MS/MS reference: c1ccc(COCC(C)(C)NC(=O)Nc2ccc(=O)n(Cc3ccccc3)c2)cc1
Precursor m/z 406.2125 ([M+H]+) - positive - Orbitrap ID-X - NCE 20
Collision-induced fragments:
(91.0541 999) C7H7+;
(406.2117 767) C24H28N3O3+;
(201.1020 552) C12H13N2O+;
(227.0814 508) C13H11N2O2+;
(180.1382 243) C11H18NO+;
(291.1493 74);
(244.1080 74) C13H14N3O2+;
(181.1011 71);
(208.1080 34) C10H14N3O2+;
(90.0912 30) C4H12NO+;
(334.1546 27);
(317.1283 26)
